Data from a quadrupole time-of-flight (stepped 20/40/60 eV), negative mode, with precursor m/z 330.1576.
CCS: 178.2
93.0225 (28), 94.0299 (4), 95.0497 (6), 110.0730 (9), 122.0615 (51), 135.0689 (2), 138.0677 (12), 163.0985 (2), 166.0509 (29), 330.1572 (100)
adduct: [M-H]-
formula: C16H21N5O3
fragments: 138.0677 C6H8N3O-; 122.0615 C7H8NO-; 110.0730 C5H8N3-; 94.0299 C5H4NO-
rdbe: 9
smiles: C1CN(C(=O)c2ccnc(OCC)c2)CC(c2nc(CC)n[nH]2)O1
